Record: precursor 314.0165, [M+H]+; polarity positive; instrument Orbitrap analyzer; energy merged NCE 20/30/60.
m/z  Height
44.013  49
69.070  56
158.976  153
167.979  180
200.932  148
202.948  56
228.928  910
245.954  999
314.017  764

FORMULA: C14H13Cl2NOS
SMILES: O=C(NC1CCCC1)c1sc2cc(Cl)ccc2c1Cl
